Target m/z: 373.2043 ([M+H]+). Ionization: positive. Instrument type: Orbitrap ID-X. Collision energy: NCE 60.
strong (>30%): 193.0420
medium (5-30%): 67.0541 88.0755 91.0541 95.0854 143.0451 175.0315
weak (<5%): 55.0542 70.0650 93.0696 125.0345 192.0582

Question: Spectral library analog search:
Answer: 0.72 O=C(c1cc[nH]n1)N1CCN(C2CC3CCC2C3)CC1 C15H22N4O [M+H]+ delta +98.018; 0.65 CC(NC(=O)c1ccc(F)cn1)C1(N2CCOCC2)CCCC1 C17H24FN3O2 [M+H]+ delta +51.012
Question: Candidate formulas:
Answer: C17H26F2N4O3 (-0.7 ppm), C19H30ClFN2O2 (-2.6 ppm), C21H34Cl2O (-4.4 ppm); 31 CHNOPSFCl formulas within 5 ppm
Question: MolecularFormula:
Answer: C17H26F2N4O3
Question: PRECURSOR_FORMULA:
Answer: C17H27F2N4O3+
Question: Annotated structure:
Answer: Cn1nc(C(=O)NCC2(N3CCOCC3)CCCCC2)cc1OC(F)F
